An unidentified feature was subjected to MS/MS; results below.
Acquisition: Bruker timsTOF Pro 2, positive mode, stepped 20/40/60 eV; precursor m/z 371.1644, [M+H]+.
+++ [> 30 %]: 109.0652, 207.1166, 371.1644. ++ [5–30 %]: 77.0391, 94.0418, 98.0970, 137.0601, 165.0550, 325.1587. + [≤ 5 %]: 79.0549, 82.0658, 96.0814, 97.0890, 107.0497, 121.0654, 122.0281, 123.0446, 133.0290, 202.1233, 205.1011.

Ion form [M+H]+; neutral M computed as 371.1644 - 1.0073 = 370.1571.
A 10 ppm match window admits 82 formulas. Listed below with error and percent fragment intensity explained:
C15H20F2N6O3 +1.7 ppm, 100%
C13H22F4N6S +2.3 ppm, 100%
C17H26N2O5S +2.4 ppm, 100%
C19H23N4O2P +3.4 ppm, 100%
No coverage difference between C17H26N2O5S and C15H20F2N6O3 was observed; formula = C17H26N2O5S (+2.4 ppm, RDBE 6).
Subformula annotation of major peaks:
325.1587 C16H25N2O3S+, loss of formic acid (or H2O + CO) (CH2O2)
202.1233 C13H16NO+, loss of C4H11NO4S
165.0550 C9H9O3+, loss of C8H18N2O2S
137.0601 C8H9O2+, loss of C9H18N2O3S
122.0281 C3H8NO2S+, loss of C14H19NO3
109.0652 C7H9O+, loss of C10H18N2O4S
98.0970 C6H12N+, loss of C11H15NO5S
94.0418 C6H6O+, loss of C11H21N2O4S
77.0391 C6H5+, loss of C11H22N2O5S; phenyl
Fragmentation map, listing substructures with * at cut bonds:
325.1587 *C(c1cccc(OC)c1)N1CCCC(CN(C)S(C)(=O)=O)C1
202.1233 *C1CCCN(C(*)c2cccc(OC)c2)C1
165.0550 *C(C(=O)O)c1cccc(OC)c1
137.0601 *c1cccc(C(*)C(=O)O)c1
Which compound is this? 2-(3-methoxyphenyl)-2-{3-[(N-methylmethanesulfonamido)methyl]piperidin-1-yl}acetic acid, C17H26N2O5S, SMILES COc1cccc(C(C(=O)O)N2CCCC(CN(C)S(C)(=O)=O)C2)c1.
